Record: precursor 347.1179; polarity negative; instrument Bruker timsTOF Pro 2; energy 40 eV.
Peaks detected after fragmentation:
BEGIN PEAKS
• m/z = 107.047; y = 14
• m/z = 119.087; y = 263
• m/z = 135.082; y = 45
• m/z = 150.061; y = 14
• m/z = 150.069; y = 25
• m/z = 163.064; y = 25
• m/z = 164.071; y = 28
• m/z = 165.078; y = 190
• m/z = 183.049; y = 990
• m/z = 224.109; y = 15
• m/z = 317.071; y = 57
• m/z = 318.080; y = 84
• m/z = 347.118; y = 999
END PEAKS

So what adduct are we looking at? [M-H]-. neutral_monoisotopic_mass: 348.1256. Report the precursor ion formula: C16H19N4O3S-. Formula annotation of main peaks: 318.080 C14H14N4O3S-, 317.071 C14H13N4O3S-, 183.049 C9H11O2S-, 165.078 C7H9N4O-, 119.087 C9H11-. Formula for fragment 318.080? C14H14N4O3S-. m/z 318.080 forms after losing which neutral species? C2H5. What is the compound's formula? C16H20N4O3S. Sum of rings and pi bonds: 9. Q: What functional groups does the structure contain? lactam; sulfonamide; benzene ring; pyrazole. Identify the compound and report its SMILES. c1(CCC)ccc(S(=O)(=O)Nc2cc3n(n2)CCN(C)C3=O)cc1.
